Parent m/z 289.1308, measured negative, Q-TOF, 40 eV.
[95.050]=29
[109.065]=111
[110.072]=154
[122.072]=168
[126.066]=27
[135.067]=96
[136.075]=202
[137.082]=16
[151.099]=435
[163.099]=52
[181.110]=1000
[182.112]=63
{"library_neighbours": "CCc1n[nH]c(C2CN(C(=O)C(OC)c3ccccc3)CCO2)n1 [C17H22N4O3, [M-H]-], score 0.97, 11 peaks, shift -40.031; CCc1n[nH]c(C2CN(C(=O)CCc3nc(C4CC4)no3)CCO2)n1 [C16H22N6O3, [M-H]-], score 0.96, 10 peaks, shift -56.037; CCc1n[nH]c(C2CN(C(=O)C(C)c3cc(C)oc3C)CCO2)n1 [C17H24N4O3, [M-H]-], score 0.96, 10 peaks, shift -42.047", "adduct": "[M-H]-", "candidate_formulas": "C14H18N4O3 (+0.6 ppm), C14H26O2S2 (+2.3 ppm), C10H22F3N2O2P (+3.4 ppm), C13H22O7 (+5.3 ppm); 20 CHNOPSFCl formulas within 10 ppm", "formula": "C14H18N4O3", "groups": "amide; morpholine; furan", "smiles": "CCc1n[nH]c(C2CN(C(=O)Cc3ccoc3)CCO2)n1", "name": "1-[2-(3-ethyl-1H-1,2,4-triazol-5-yl)morpholin-4-yl]-2-(furan-3-yl)ethan-1-one"}
